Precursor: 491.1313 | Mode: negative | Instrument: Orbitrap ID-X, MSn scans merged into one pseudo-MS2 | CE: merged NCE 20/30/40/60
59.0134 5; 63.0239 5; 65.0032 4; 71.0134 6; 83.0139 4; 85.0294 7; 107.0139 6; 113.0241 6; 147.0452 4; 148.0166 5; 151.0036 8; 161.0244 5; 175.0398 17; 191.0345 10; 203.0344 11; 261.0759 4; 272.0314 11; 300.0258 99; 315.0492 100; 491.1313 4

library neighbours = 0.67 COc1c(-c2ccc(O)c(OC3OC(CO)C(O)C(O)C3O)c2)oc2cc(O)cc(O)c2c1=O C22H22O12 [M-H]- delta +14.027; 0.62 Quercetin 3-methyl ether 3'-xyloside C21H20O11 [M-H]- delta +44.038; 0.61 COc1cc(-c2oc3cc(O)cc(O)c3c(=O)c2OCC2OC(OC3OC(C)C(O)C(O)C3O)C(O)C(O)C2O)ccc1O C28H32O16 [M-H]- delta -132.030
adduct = [M+Cl]-
formula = C21H28O11
fragments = 203.0344 C11H7O4-, 175.0398 C10H7O3-, 113.0241 C5H5O3-, 107.0139 C6H3O2-, 85.0294 C4H5O2-
diagnostic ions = 113.0241 = hexuronic-acid or hexose ring fragment, 59.0134 = acetate or sugar cross-ring ion
class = Lipids and lipid-like molecules > Fatty Acyls > Fatty acyl glycosides
smiles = COc1cc2oc(=O)ccc2cc1C(OC1OC(CO)C(O)C(O)C1O)C(O)C(C)(C)O
